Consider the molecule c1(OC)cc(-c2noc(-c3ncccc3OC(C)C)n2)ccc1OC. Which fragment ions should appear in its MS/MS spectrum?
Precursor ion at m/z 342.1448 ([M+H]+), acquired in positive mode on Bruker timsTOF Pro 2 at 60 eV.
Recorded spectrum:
66.034   7.6%; 67.018   2.9%; 77.039   7.6%; 79.054   2.2%; 94.029   100.0%; 121.029   2.3%; 122.032   8.0%; 122.061   2.4%; 124.040   3.3%; 137.060   3.5%; 146.061   6.6%; 179.082   4.0%
CCS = 187.0
